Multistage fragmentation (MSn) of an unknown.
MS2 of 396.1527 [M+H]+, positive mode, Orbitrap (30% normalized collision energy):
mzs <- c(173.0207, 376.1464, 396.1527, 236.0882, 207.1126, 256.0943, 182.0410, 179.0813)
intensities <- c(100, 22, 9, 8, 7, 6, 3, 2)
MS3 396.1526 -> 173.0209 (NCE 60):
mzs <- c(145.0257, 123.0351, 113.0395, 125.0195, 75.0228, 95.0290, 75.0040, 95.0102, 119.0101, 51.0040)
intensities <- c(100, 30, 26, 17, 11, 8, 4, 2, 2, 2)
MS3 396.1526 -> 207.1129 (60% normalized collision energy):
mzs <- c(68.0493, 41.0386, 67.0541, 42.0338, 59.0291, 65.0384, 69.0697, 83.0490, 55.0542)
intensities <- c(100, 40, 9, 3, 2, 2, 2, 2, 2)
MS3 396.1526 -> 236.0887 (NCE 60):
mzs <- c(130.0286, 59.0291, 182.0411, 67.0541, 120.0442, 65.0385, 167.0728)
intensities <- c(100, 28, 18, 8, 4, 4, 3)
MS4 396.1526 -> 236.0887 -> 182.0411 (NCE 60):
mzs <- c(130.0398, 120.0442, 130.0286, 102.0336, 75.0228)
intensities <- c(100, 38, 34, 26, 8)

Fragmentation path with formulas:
C19H21F3N3O3+ -(C11H17N3O2)-> C8H4F3O+
C19H21F3N3O3+ -(C8H6F3NO)-> C11H15N2O2+
Q: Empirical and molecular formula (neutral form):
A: C19H20F3N3O3
Q: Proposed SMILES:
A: O=C1N(C2CCN(C(=O)c3ccccc3C(F)(F)F)CC2)CC(=O)N1C1CC1
Q: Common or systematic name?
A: 3-cyclopropyl-1-{1-[2-(trifluoromethyl)benzoyl]piperidin-4-yl}imidazolidine-2,4-dione
